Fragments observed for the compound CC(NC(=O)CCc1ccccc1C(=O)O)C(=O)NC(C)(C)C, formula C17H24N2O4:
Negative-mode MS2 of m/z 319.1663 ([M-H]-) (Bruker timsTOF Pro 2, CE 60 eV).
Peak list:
tall, > 30 %: m/z 87.0561, 126.0922, 143.1187
medium, 5–30 %: m/z 72.0816, 86.0606, 103.0543, 111.0556, 127.0874, 131.0496
short, ≤ 5 %: m/z 70.0300, 141.1032
